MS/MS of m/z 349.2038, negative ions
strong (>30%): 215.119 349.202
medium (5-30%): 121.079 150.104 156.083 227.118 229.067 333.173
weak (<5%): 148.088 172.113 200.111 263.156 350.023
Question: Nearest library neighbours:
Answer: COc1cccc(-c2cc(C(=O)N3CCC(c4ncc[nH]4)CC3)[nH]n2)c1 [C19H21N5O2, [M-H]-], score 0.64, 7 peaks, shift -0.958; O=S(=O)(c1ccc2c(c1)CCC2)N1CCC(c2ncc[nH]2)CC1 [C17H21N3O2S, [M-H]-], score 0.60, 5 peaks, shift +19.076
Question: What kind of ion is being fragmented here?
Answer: [M-H]-
Question: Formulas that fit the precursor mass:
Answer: C21H26N4O (+1.2 ppm), C17H34O5S (-4.6 ppm), C15H28F2N4O3 (-5.3 ppm), C13H27FN6O4 (+9.4 ppm); 28 CHNOPSFCl formulas within 10 ppm
Question: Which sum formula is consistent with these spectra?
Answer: C21H26N4O
Question: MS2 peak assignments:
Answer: 333.173 C20H21N4O-; 227.118 C14H15N2O-; 215.119 C13H15N2O-; 172.113 C12H14N-; 156.083 C11H10N-; 150.104 C8H12N3-; 148.088 C8H10N3-; 121.079 C7H9N2-
Question: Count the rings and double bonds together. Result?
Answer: 11
Question: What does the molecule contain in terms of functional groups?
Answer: amide, benzene ring, indole, piperidine, pyrazole
Question: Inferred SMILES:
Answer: CC(C)(C)c1ccc2cc(C(=O)N3CCC(c4ccn[nH]4)CC3)[nH]c2c1
Question: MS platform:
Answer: Bruker timsTOF Pro 2
Question: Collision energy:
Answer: 40 eV
Question: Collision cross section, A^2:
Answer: 204.5
